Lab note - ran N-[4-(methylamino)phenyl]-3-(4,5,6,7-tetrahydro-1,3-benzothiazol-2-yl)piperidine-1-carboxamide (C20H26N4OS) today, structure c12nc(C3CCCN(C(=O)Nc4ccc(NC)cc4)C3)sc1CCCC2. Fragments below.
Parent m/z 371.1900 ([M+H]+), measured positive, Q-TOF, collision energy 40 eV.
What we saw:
| m/z | rel. int. | ion |
|---|---|---|
| 121.0768 | 3 | C7H9N2+ |
| 152.0538 | 7 | C8H10NS+ |
| 154.0691 | 3 | C8H12NS+ |
| 166.0689 | 5 | C9H12NS+ |
| 194.1003 | 10 | C11H16NS+ |
| 204.0849 | 3 | C12H14NS+ |
| 206.1003 | 10 | C12H16NS+ |
| 223.1272 | 7 | C12H19N2S+ |
| 232.0798 | 5 | C13H14NOS+ |
| 249.1065 | 100 | C13H17N2OS+ |
| 251.1044 | 8 |  |
CCS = 191.4
